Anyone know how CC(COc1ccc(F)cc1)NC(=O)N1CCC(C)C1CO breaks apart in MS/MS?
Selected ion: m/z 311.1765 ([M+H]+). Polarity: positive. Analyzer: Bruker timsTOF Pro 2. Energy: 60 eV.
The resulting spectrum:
moz = [98.098, 116.108, 81.071, 125.041, 79.056, 95.030, 83.030, 111.025, 82.066, 83.074, 77.040, 97.046]
y = [1.000, 0.728, 0.670, 0.606, 0.585, 0.562, 0.423, 0.397, 0.395, 0.381, 0.246, 0.197]
label = ["C6H12N+", "C6H14NO+", "C6H9+", "C7H6FO+", "", "C6H4F+", "C5H4F+", "C6H4FO+", "C5H8N+", "C5H9N+", "", "C6H6F+"]
CCS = 175.8
